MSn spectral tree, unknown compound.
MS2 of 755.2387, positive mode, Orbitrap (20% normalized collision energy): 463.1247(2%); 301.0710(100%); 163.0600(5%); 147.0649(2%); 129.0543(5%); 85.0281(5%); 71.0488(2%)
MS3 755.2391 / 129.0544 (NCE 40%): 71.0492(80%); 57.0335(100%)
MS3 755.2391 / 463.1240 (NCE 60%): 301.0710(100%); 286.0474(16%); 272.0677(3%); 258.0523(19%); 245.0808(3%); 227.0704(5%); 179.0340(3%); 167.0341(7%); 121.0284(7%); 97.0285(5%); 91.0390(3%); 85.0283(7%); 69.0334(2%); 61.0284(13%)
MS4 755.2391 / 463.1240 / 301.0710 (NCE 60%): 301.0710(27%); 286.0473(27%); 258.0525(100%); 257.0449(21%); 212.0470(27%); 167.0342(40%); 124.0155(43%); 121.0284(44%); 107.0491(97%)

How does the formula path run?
C34H43O19+, minus C28H34O16 gives C6H9O3+
C34H43O19+, minus C12H20O8 gives C22H23O11+, minus C6H10O5 gives C16H13O6+
- What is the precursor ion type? [M+H]+
- Elemental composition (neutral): C34H42O19
- Which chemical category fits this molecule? Flavonoids / Flavonoid glycosides
- Library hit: Catharticin
- Connectivity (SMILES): COc1cc(O)c2c(=O)c(OC3OC(COC4OC(C)C(O)C(OC5OC(C)C(O)C(O)C5O)C4O)C(O)C(O)C3O)c(-c3ccc(O)cc3)oc2c1
